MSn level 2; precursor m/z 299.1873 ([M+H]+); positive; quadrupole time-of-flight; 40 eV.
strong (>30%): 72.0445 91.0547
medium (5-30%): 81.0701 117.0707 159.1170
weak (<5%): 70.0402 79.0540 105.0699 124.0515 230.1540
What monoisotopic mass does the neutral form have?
298.1794
Neutral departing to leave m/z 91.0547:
C10H16N4O
Formula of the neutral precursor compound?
C17H22N4O
Moieties:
amide, benzene ring
Compound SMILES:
O=C(CCn1cncn1)NCC1(c2ccccc2)CCCC1
